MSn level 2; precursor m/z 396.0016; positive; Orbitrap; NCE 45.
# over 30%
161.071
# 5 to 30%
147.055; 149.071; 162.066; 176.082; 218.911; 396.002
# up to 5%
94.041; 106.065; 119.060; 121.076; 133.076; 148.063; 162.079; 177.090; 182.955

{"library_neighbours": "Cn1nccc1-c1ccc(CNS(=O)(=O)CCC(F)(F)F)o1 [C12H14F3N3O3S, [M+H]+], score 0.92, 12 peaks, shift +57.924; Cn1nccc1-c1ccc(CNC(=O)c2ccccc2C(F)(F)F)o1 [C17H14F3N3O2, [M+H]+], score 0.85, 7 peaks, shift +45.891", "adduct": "[M+H]+", "formula": "C15H14BrN3O3S", "fragments": "162.066 C8H8N3O+; 161.071 C9H9N2O+; 147.055 C8H7N2O+", "smiles": "Cn1nccc1-c1ccc(CNS(=O)(=O)c2ccccc2Br)o1"}
